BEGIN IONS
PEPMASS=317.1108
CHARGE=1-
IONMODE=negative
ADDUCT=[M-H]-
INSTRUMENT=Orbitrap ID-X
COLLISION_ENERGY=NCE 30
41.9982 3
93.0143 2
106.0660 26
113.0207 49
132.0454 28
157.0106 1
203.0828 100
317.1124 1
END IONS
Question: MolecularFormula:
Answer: C17H16F2N2O2
Question: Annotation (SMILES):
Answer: CCNC(=O)c1ccc(C)c(NC(=O)c2cccc(F)c2F)c1
